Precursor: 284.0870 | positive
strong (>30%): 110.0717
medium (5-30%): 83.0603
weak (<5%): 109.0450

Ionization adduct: [M+H]+
Chemical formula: C12H14FN3O2S
Give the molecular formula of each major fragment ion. 110.0717 C5H8N3+; 83.0603 C4H7N2+
Detected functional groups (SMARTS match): sulfonamide; benzene ring; pyrazole; aryl fluoride
Structure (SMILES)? Cc1cc(NS(=O)(=O)c2ccc(C)c(F)c2)n(C)n1
Instrument: Bruker timsTOF Pro 2
Which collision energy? 40 eV
Collision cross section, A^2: 162.7
